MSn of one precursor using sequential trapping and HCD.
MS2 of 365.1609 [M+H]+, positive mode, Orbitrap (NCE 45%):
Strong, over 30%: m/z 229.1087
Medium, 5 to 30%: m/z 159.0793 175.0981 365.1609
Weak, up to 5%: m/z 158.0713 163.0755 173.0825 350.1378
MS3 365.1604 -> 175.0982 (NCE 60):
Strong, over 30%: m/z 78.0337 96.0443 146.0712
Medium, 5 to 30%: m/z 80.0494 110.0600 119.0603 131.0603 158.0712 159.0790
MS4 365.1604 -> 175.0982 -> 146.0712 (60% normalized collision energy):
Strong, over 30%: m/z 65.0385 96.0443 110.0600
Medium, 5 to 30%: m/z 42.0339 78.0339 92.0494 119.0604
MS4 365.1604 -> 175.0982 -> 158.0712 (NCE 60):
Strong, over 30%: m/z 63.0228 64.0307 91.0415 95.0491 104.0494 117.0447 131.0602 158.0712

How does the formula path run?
C20H21N4O3+ -(C11H10O3)-> C9H11N4+ -(CH3N)-> C8H8N3+
C20H21N4O3+ -(C11H10O3)-> C9H11N4+ -(H3N)-> C9H8N3+
formula: C20H20N4O3
smiles: COc1ccc2c(c1)CC(C(=O)NCc1ccnc(-n3ccnc3)c1)CO2
